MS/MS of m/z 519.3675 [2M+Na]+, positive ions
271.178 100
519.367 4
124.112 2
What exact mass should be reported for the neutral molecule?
248.1889
Molecular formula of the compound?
C15H24N2O
Determine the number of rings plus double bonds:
5
Groups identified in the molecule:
urea
Top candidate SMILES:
CCC1(NC(=O)NC2C3C4CCC(C4)C23)CCC1
MS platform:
Bruker timsTOF Pro 2
Which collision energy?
stepped 20/40/60 eV
CCS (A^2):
248.6
